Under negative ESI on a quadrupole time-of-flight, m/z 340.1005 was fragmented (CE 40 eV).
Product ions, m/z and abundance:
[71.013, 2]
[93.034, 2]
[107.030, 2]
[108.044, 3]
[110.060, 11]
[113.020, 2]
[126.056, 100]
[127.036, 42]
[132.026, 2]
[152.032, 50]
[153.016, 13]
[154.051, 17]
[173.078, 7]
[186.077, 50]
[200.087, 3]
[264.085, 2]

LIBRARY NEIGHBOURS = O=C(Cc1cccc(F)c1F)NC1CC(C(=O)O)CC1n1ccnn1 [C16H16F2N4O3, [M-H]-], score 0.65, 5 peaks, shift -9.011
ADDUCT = [M-H]-
CANDIDATE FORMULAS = C16H17F2NO5 (+0.9 ppm), C13H18F3NO6 (-2.5 ppm), C11H18ClF2N5O3 (+3.4 ppm), C10H18F2N5O4P (+3.9 ppm), C12H25ClN3O2PS (-4.6 ppm); 72 CHNOPSFCl formulas within 10 ppm
FORMULA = C16H17F2NO5
PRECURSOR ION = C16H16F2NO5-
RDBE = 8
SMILES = COC(=O)C(NC(=O)Cc1cccc(F)c1F)C1CC(C(=O)O)C1
NAME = 3-{1-[2-(2,3-difluorophenyl)acetamido]-2-methoxy-2-oxoethyl}cyclobutane-1-carboxylic acid
